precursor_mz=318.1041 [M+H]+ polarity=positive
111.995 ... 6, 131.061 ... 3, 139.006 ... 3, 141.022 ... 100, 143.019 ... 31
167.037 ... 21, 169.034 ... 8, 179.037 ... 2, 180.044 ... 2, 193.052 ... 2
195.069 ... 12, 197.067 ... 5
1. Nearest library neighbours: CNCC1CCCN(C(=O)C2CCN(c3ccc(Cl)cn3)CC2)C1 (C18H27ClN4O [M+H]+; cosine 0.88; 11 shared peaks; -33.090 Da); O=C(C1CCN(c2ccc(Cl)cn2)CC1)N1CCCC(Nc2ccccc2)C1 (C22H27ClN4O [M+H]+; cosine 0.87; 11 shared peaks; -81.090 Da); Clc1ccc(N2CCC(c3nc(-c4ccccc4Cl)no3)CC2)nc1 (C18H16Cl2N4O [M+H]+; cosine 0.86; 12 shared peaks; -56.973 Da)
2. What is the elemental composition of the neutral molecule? C13H20ClN3O2S
3. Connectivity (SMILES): CCS(=O)(=O)N(C)C1CCN(c2ccc(Cl)cn2)CC1
4. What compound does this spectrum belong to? N-[1-(5-chloropyridin-2-yl)piperidin-4-yl]-N-methylethane-1-sulfonamide
5. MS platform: Bruker timsTOF Pro 2
6. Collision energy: 40 eV
7. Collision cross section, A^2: 166.2
